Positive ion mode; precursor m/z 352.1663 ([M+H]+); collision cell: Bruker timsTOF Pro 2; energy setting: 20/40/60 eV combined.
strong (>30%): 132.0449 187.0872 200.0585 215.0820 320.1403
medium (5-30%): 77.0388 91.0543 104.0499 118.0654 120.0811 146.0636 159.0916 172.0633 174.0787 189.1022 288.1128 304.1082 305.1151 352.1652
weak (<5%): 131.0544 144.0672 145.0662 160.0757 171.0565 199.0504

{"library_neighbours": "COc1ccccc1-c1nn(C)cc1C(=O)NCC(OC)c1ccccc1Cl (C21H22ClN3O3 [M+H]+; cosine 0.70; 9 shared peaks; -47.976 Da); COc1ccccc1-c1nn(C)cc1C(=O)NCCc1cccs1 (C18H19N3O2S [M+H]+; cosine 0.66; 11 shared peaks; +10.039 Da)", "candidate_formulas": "C15H24F3N3OS (-0.6 ppm), C20H21N3O3 (+2.1 ppm), C16H17N9O (+9.7 ppm); 51 CHNOPSFCl formulas within 10 ppm", "formula": "C20H21N3O3", "fragments": "320.1403 C19H18N3O2+; 215.0820 C12H11N2O2+; 200.0585 C11H8N2O2+", "neutral_losses": "CH4O (methanol) to 320.1403", "smiles": "COCc1cccc(NC(=O)c2cn(C)nc2-c2ccccc2OC)c1"}
